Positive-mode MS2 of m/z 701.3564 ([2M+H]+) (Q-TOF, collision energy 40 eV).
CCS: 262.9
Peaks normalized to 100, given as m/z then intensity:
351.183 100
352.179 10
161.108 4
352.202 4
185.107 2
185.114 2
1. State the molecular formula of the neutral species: C20H22N4O2
2. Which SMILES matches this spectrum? CCc1cc(C(=O)N2CCCC2c2nc3ccccc3n2C)cc(=O)[nH]1
